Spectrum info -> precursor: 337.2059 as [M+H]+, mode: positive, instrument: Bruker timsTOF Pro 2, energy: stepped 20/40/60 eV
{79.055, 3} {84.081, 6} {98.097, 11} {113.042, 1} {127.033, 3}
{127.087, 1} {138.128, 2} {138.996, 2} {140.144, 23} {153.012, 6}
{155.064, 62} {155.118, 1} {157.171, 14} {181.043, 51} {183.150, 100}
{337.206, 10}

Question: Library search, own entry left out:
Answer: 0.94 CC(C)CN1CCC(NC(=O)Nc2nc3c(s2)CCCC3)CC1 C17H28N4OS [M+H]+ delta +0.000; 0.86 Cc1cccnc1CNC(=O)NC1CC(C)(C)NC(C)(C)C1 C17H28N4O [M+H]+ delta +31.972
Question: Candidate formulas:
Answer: C17H34ClO2P (+0.4 ppm), C17H28N4OS (+0.7 ppm), C14H26F2N4O3 (+3.9 ppm), C10H25FN10S (+5.3 ppm); 23 CHNOPSFCl formulas within 10 ppm
Question: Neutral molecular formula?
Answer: C17H28N4OS
Question: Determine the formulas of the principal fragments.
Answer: 183.150 C10H19N2O+; 181.043 C8H9N2OS+; 155.064 C7H11N2S+
Question: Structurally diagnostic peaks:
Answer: 84.081 = tetrahydropyridinium (piperidine type)
Question: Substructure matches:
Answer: tertiary amine; urea; piperidine; thiazole
Question: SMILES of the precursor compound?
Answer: CCCCN1CCC(NC(=O)Nc2nc3c(s2)CCCC3)CC1
Question: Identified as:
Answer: 1-(1-butylpiperidin-4-yl)-3-(4,5,6,7-tetrahydro-1,3-benzothiazol-2-yl)urea
